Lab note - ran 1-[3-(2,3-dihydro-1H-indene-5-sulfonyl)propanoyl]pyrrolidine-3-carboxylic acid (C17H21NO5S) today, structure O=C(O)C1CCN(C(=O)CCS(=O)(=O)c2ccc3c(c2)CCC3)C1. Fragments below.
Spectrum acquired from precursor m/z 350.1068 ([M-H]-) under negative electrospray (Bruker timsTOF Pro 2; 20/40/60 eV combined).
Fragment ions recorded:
**+++ (above 30% of base peak)** 181.0333
**++ (5-30%)** 117.0710 / 168.0670 / 350.1083
**+ (below 5%)** 63.9635 / 133.0655
